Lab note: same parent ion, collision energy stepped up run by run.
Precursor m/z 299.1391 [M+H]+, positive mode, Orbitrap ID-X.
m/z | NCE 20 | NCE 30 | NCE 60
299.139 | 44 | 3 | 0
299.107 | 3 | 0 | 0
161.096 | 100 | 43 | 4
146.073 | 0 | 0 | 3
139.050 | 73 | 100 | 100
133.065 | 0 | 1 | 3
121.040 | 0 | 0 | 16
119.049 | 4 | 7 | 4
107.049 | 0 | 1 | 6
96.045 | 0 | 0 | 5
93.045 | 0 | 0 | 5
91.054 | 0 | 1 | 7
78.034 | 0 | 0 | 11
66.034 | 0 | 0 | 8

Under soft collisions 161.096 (C11H13O+) leads; under hard collisions 139.050 (C6H7N2O2+) leads.
{"fragments": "161.096 C11H13O+, 139.050 C6H7N2O2+, 121.040 C6H5N2O+, 78.034 C5H4N+", "formula": "C17H18N2O3", "smiles": "CC1(C)CC(NC(=O)c2cc[nH]c(=O)c2)c2ccccc2O1"}
